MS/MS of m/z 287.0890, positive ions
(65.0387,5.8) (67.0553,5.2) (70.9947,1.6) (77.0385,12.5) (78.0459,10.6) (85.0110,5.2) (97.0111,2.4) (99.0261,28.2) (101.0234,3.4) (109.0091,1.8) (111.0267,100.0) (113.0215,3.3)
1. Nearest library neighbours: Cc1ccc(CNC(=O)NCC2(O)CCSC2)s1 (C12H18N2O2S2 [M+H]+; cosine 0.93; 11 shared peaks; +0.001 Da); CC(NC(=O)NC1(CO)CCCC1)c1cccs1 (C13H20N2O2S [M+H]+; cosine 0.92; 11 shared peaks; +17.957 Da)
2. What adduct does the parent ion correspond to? [M+H]+
3. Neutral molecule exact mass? 286.0810
4. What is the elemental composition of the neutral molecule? C12H18N2O2S2
5. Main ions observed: 111.0267 C6H7S+; 99.0261 C5H7S+; 65.0387 C5H5+
6. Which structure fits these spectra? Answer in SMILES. Cc1ccsc1CNC(=O)NCC1(O)CCSC1
7. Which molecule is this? 1-[(3-hydroxythiolan-3-yl)methyl]-3-[(3-methylthiophen-2-yl)methyl]urea
8. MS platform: Bruker timsTOF Pro 2
9. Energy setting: 60 eV
10. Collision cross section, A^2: 162.6
